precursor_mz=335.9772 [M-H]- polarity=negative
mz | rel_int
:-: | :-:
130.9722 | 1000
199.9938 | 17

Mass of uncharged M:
336.9845
Proposed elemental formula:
C11H12ClNO5S2
Fragment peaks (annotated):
130.9722 C5H4ClS-
Functional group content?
carboxylic acid, amide, sulfone, thiophene, aryl chloride
What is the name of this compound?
4-(3-chloro-4-methylthiophene-2-carbonyl)-1,1-dioxo-1lambda6-thiomorpholine-3-carboxylic acid
Putative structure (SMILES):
Cc1csc(C(=O)N2CCS(=O)(=O)CC2C(=O)O)c1Cl
Which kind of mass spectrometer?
Bruker timsTOF Pro 2
Which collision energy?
40 eV
CCS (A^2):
169.2
